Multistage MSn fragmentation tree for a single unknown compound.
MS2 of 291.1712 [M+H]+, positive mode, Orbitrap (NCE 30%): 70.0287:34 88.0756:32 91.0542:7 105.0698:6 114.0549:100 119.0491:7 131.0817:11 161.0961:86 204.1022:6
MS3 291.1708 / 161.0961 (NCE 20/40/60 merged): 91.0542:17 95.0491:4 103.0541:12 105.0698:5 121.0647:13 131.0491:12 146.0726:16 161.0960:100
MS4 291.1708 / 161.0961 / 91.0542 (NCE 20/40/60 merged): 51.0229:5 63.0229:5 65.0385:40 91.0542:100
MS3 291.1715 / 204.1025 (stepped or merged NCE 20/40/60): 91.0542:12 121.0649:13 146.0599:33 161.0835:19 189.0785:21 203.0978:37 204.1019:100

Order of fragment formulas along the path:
C16H23N2O3+, minus C5H10N2O2 gives C11H13O+, minus C4H6O gives C7H7+
C16H23N2O3+, minus C4H9NO gives C12H14NO2+
Assigned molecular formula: C16H22N2O3
What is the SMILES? C1CC1(CNC(=O)N1CCOCC1)c1ccccc1OC
